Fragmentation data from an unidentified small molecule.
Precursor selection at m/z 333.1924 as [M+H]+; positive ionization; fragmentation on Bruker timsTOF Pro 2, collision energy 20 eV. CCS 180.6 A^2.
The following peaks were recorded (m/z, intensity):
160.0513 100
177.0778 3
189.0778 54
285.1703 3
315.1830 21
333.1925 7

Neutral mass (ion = [M+H]+): 333.1924 - 1.0073 = 332.1851 Da.
10 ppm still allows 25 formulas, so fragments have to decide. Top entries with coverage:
C9H26ClFN8O2 0.0 ppm, 98%
C17H24N4O3 +0.9 ppm, 100%
C15H29N2O4P -4.1 ppm, 100%
C16H29ClN2O3 -4.7 ppm, 100%
C15H21FN8 -6.6 ppm, 88%
Equal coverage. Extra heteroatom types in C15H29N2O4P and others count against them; C17H24N4O3 stands (+0.9 ppm, RDBE 8).
Fragments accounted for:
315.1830 C17H23N4O2+, loss of water (H2O)
189.0778 C9H9N4O+, loss of C8H16O2
160.0513 C8H6N3O+, loss of C9H19NO2
Rough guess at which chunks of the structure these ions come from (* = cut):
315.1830 *C1(C(C)(C)CNC(=O)c2cnn3ccc(C)nc23)CCOCC1
189.0778 *CNC(=O)c1cnn2ccc(C)nc12
160.0513 *C(=O)c1cnn2ccc(C)nc12
It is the C17H24N4O3 compound drawn as Cc1ccn2ncc(C(=O)NCC(C)(C)C3(O)CCOCC3)c2n1.
